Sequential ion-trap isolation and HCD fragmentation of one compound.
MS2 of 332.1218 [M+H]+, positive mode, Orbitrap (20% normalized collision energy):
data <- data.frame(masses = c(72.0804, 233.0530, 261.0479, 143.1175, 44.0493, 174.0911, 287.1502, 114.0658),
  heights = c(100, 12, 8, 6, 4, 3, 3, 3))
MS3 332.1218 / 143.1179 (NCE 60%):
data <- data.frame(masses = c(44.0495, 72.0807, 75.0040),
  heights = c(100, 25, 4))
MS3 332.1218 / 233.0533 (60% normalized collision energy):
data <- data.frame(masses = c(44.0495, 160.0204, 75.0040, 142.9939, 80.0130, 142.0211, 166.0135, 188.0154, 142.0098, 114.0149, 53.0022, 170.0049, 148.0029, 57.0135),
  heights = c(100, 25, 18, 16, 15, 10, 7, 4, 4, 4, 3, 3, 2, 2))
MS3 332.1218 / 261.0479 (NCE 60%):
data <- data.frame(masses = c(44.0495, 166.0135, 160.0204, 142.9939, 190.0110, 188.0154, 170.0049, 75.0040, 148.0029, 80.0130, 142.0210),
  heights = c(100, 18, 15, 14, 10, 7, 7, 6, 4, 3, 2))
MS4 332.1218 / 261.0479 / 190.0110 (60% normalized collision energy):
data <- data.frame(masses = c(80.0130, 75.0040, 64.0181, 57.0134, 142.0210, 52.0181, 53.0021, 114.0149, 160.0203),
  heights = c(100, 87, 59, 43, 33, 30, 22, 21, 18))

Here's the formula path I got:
C14H17F3N3O3+, minus C7H2F3NO2 gives C7H15N2O+
C14H17F3N3O3+, minus C5H9NO gives C9H8F3N2O2+
C14H17F3N3O3+, minus C4H9N gives C10H8F3N2O3+, minus C3H5NO gives C7H3F3NO2+
Q: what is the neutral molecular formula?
C14H16F3N3O3
Translate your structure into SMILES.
CC(NC(=O)c1c[nH]c(=O)c(C(F)(F)F)c1)C(=O)N1CCCC1
